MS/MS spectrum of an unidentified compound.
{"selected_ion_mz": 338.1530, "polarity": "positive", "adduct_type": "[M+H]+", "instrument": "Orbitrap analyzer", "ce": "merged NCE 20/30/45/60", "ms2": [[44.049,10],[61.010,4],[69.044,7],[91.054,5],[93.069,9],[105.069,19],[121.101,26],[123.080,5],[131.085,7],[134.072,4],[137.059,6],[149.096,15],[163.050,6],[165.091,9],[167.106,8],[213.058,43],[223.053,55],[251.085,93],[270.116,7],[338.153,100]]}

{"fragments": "213.058 C10H13O3S+; 121.101 C9H13+; 105.069 C8H9+", "formula": "C16H23N3O3S", "groups": "sulfonamide; benzene ring; imidazole", "smiles": "CCOc1ccc(S(=O)(=O)NCCCn2ccnc2)c(C)c1C"}
